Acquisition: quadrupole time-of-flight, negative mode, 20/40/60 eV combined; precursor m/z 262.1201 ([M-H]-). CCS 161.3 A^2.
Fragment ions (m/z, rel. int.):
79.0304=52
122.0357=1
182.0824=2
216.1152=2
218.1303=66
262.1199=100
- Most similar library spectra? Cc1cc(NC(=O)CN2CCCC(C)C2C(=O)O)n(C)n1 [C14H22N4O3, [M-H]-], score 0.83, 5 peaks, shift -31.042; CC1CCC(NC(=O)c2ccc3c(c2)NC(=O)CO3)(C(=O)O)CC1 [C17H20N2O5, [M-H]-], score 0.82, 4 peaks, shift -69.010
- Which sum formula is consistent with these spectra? C13H17N3O3
- Assign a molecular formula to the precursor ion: C13H16N3O3-
- Neutral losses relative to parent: CO2 (carbon dioxide) to 218.1303
- Structure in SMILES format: O=C(O)CCC1CCCCN1C(=O)c1ccnnc1
- Which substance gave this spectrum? 3-[1-(pyridazine-4-carbonyl)piperidin-2-yl]propanoic acid
